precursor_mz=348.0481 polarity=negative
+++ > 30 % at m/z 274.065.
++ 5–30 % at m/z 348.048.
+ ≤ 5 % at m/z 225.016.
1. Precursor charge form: [M-H]-
2. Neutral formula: C15H15N3O3S2
3. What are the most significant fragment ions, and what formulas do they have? 225.016 C9H9N2OS2-
4. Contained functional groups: amide; thioether; furan; thiophene; pyrimidine
5. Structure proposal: Cc1sc2nc(SCC(=O)NCc3ccco3)[nH]c(=O)c2c1C
6. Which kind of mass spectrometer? Orbitrap ID-X
7. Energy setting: NCE 20%
